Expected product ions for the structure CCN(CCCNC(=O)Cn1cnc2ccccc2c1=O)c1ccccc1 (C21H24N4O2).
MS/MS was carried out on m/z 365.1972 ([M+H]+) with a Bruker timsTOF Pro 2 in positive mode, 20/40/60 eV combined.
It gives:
159.056(1.00)
244.109(0.79)
365.198(0.67)
187.051(0.63)
129.046(0.61)
130.030(0.22)
102.034(0.05)
186.067(0.05)
CCS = 183.1
